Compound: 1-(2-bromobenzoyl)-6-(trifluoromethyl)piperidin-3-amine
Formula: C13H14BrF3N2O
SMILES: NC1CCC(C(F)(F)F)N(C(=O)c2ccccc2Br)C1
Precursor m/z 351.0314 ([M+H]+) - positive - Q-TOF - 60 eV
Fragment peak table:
strong (>30%): 154.949 [C6H4Br+] 182.944 [C7H4BrO+]
medium (5-30%): 75.024 76.031 [C6H4+] 182.956 184.946
weak (<5%): 94.042
CCS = 161.0
